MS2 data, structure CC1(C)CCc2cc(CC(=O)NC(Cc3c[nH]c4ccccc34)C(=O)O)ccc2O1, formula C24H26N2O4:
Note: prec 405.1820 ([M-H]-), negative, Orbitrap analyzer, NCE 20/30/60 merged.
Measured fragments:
No.	mass	height	label
1	72.0084	42	C2H2NO2-
2	74.0240	205	C2H4NO2-
3	116.0496	327	C8H6N-
4	142.0651	100	C10H8N-
5	159.0915	54	C10H11N2-
6	203.0809	1000	C11H11N2O2-
7	405.1794	191	C24H25N2O4-
